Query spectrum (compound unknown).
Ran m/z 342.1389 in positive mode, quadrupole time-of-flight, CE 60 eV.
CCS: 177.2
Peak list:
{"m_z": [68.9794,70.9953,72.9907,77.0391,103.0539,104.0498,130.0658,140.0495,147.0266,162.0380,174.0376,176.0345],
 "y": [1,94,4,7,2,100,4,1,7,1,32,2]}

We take [M+H]+, so the intact neutral weighs 342.1389 - 1.0073 = 341.1316 Da.
Formula: C17H19N5OS, +1.7 ppm, RDBE 11 (one of 53 candidates at 10 ppm).
Interpreting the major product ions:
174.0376 C10H8NS+, loss of C7H12N4O
77.0391 C6H5+, loss of C11H15N5OS; phenyl
Substructures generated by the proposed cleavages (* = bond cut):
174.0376 *Cc1csc(-c2ccccc2)n1
77.0391 *c1ccccc1
Output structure c1ccc(-c2nc(CN3CCOC(Cn4cncn4)C3)cs2)cc1, formula C17H19N5OS.
